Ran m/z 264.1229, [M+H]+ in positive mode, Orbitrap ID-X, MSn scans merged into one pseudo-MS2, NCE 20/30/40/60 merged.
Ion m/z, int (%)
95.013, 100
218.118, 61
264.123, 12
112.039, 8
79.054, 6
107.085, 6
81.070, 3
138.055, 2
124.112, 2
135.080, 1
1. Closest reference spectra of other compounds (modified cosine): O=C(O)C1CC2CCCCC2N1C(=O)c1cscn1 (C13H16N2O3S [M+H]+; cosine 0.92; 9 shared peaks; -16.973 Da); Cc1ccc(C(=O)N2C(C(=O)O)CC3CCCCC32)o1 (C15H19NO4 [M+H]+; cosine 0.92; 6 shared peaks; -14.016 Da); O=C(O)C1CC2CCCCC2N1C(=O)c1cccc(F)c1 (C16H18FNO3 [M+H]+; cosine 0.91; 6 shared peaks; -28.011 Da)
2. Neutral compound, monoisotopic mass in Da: 263.1158
3. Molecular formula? C14H17NO4
4. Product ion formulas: 218.118 C13H16NO2+, 112.039 C5H6NO2+, 107.085 C8H11+, 95.013 C5H3O2+, 79.054 C6H7+
5. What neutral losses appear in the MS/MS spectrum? CH2O2 (formic acid (or H2O + CO)) to 218.118
6. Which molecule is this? 1-(furan-2-carbonyl)-octahydro-1H-indole-2-carboxylic acid
7. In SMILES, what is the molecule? O=C(c1ccco1)N1C(C(=O)O)CC2CCCCC21
